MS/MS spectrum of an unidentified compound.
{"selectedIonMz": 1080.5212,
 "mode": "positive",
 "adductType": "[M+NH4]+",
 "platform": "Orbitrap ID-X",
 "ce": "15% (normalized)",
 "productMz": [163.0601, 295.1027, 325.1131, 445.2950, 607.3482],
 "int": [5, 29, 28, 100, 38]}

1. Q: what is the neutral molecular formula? C50H78O24
2. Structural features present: ketone; alcohol; glycoside; steroid-type tetracycle
3. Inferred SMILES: CC1CCC2(OC1)OC1CC3C4CCC5CC(OC6OC(CO)C(OC7OC(CO)C(O)C(OC8OCC(O)C(O)C8O)C7OC7OC(CO)C(O)C(O)C7O)C(O)C6O)C(O)CC5(C)C4=CC(=O)C3(C)C1C2C
4. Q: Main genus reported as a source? Hosta
